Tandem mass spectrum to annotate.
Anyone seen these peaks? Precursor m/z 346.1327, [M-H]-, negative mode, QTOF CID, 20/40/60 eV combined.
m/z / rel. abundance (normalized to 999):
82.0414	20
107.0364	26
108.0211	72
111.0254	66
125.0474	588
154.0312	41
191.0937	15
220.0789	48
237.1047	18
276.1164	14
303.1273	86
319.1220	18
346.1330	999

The [M-H]- assignment implies a neutral mass of 346.1327 + 1.0073 = 347.1400 Da.
64 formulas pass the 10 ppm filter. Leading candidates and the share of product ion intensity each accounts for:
C17H22N3O3P +0.3 ppm, 100%
C16H18FN5O3 +1.8 ppm, 100%
C19H17N5O2 +5.0 ppm, 100%
Tie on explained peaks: C16H18FN5O3 vs C19H17N5O2. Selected C16H18FN5O3 at +1.8 ppm, RDBE 10.
Can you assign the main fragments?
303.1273 C15H16FN4O2-, loss of isocyanic acid (CHNO)
220.0789 C12H11FNO2-, loss of C4H6N4O
154.0312 C7H5FNO2-, loss of C9H12N4O
125.0474 C4H5N4O-, loss of C12H12FNO2
111.0254 C6H4FO-, loss of C10H13N5O2
Substructure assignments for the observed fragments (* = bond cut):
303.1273 *c1ncn(C2CCN(C(=O)c3c(O)cccc3F)CC2)c1N
220.0789 *C1CCN(C(=O)c2c(O)cccc2F)CC1
154.0312 *N(*)C(=O)c1c(O)cccc1F
125.0474 *n1cnc(C(N)=O)c1N
Best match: 5-amino-1-[1-(2-fluoro-6-hydroxybenzoyl)piperidin-4-yl]-1H-imidazole-4-carboxamide (C16H18FN5O3), SMILES NC(=O)c1ncn(C2CCN(C(=O)c3c(O)cccc3F)CC2)c1N
